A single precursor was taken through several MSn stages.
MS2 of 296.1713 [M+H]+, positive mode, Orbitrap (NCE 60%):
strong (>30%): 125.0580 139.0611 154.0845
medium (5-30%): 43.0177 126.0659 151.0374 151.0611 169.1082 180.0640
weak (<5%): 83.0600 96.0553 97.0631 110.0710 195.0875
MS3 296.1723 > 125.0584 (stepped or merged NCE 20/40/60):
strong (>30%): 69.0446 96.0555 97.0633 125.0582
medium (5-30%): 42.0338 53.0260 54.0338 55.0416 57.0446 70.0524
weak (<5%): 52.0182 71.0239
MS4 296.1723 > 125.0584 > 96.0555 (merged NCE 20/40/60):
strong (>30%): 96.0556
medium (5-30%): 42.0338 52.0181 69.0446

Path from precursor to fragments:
C13H22N5O3+ -(C8H15N2O2)-> C5H7N3O+ -(CHO)-> C4H6N3+
Formula: C13H21N5O3
Smiles: COc1ncnc(N(C)C)c1NC(=O)NC1(C)CCOC1
